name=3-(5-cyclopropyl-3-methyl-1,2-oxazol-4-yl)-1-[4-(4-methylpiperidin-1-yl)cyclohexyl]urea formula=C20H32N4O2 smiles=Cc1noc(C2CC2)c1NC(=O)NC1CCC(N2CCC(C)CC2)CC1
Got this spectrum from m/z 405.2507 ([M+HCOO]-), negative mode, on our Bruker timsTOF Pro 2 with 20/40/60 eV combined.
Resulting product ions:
359.2456 : 100 [C20H31N4O2-]; 318.2181 : 62 [C18H28N3O2-]; 405.2504 : 9; 96.0449 : 7 [C5H6NO-]; 303.1955 : 5; 137.0718 : 4 [C7H9N2O-]
CCS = 219.0
